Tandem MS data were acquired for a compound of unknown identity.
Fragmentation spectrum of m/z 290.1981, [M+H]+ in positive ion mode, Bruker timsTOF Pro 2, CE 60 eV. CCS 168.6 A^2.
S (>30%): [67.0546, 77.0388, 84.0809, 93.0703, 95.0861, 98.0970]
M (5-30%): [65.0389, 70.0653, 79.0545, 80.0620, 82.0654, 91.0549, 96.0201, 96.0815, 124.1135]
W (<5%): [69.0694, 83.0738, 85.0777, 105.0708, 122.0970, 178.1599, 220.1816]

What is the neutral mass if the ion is [M+H]+? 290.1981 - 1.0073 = 289.1908 Da.
Considering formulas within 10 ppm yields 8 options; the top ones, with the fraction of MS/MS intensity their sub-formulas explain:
C15H23N5O +1.9 ppm, 100%
C12H24FN5O2 -2.0 ppm, 93%
C15H31NS2 +3.6 ppm, 70%
C13H28N3O2P -3.8 ppm, 85%
C12H27N5OS -9.7 ppm, 85%
Of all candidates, C15H23N5O explains the product ions best (+1.9 ppm, RDBE 7).
Assign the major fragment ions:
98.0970 C6H12N+, loss of C9H12N4O
95.0861 C7H11+, loss of C8H13N5O
93.0703 C7H9+, loss of C8H15N5O
91.0549 C7H7+, loss of C8H17N5O
84.0809 C5H10N+, loss of C10H14N4O; tetrahydropyridinium (piperidine type)
77.0388 C6H5+, loss of C9H19N5O
67.0546 C5H7+, loss of C10H17N5O
Structure: NC(=O)c1ncn(C2CCCN(CC3CC=CCC3)C2)n1 (C15H23N5O).
